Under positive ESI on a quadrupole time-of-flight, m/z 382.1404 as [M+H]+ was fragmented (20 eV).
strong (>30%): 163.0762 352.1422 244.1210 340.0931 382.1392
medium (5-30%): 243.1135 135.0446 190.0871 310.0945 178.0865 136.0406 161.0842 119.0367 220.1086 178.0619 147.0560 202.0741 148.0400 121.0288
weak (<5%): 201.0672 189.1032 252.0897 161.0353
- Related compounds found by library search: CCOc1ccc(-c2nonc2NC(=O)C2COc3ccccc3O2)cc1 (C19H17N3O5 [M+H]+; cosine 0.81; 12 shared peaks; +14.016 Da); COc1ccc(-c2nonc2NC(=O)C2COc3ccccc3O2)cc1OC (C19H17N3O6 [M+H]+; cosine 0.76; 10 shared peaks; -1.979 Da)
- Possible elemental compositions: C20H19N3O5 (+1.7 ppm), C9H23F3N7O2PS (+2.0 ppm), C10H25F2N5O4S2 (+4.0 ppm); 116 CHNOPSFCl formulas within 10 ppm
- Which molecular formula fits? C20H19N3O5
- State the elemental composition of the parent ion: C20H20N3O5+
- Which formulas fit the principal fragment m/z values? 340.0931 C17H14N3O5+, 220.1086 C11H14N3O2+, 202.0741 C11H10N2O2+, 178.0619 C8H8N3O2+, 147.0560 C8H7N2O+, 136.0406 C7H6NO2+, 135.0446 C8H7O2+, 119.0367 C7H5NO+
- Elucidated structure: CC(C)Oc1ccc(-c2nonc2NC(=O)C2COc3ccccc3O2)cc1
- What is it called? N-{4-[4-(propan-2-yloxy)phenyl]-1,2,5-oxadiazol-3-yl}-2,3-dihydro-1,4-benzodioxine-2-carboxamide
